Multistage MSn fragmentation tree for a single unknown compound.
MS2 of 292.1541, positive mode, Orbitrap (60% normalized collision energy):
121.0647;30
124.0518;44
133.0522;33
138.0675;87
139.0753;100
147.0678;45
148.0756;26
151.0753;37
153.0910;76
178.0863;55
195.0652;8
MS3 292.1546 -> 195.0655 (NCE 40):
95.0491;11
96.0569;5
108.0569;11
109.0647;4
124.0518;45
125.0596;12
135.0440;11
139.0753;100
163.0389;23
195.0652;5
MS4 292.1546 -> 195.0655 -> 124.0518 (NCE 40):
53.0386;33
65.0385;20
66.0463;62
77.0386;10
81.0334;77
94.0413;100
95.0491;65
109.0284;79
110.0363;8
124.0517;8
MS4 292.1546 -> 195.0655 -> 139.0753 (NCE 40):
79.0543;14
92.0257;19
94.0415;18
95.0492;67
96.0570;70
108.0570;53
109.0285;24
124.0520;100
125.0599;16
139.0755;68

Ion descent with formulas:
C16H22NO4+ -(C6H11N)-> C10H11O4+ -(C3H3O2)-> C7H8O2+
C16H22NO4+ -(C6H11N)-> C10H11O4+ -(C2O2)-> C8H11O2+
- How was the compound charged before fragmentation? [M+H]+
- MolecularFormula: C16H21NO4
- What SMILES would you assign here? COc1cc(OC)cc(C(C(=O)O)N2CC=C(C)CC2)c1
